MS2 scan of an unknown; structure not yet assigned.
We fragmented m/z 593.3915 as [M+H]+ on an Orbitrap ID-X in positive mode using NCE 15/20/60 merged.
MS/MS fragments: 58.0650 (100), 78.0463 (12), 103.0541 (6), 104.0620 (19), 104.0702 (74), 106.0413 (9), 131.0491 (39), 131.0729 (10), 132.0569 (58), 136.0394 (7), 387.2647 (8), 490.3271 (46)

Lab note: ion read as [M+H]+, so M = 593.3915 - 1.0073 = 592.3842 Da.
formula_candidates=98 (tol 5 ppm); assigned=C31H52N4O7; error=+1.1 ppm; rdbe=8
Consistent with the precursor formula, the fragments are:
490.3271 C27H44N3O5+, loss of C4H9NO2
387.2647 C23H35N2O3+, loss of C8H18N2O4
136.0394 C7H6NO2+, loss of C24H47N3O5
104.0702 C4H10NO2+, loss of C27H43N3O5
78.0463 C6H6+, loss of C25H47N4O7
58.0650 C3H8N+, loss of C28H45N3O7; dimethyliminium
Formula C31H52N4O7 - structure CCCCCCCCCCCCCC(=O)NC(COC(=O)CN(C)C)C(OC(=O)CN(C)C)c1ccc([N+](=O)[O-])cc1.
